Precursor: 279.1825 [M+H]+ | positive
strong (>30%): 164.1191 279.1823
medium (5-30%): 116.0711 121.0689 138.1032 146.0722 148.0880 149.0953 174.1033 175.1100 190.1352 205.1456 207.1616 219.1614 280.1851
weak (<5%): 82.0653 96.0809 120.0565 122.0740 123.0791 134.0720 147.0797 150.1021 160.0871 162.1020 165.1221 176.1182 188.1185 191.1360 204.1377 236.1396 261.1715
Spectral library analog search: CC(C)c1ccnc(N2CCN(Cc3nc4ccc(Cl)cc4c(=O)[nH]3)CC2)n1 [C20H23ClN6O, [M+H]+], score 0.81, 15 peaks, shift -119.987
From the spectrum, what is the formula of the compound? C14H22N4O2
What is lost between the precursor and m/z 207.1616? C3H4O2
Structural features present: amide, methoxy, piperazine, pyrimidine
Proposed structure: COCC(=O)N1CCN(c2nccc(C(C)C)n2)CC1
Compound: 2-methoxy-1-{4-[4-(propan-2-yl)pyrimidin-2-yl]piperazin-1-yl}ethan-1-one
MS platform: Bruker timsTOF Pro 2
Which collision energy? 20/40/60 eV combined
CCS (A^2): 164.7
